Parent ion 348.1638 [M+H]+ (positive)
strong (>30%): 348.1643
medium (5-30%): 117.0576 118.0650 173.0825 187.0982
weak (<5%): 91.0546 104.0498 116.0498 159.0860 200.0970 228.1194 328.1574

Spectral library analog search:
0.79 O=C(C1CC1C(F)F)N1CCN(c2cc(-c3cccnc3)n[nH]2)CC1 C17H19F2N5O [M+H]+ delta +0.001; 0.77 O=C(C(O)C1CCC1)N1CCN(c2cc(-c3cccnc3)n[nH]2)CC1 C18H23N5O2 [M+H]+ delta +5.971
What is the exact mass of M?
347.1558
Which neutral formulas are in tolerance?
C14H20F3N5O2 (-1.1 ppm), C10H26ClN5O6 (-1.8 ppm), C17H19F2N5O (+2.2 ppm), C18H28Cl2FN (-5.1 ppm); 49 CHNOPSFCl formulas within 10 ppm
What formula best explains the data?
C17H19F2N5O
Q: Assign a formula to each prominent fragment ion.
328.1574 C17H19FN5O+; 187.0982 C10H11N4+; 173.0825 C9H9N4+
Annotated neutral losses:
FH (hydrogen fluoride) to 328.1574
What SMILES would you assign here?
C=CCC(F)(F)C(=O)N1CCN(c2cc(-c3cccnc3)[nH]n2)CC1
MS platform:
Bruker timsTOF Pro 2
Collision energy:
stepped 20/40/60 eV
CCS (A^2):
190.8
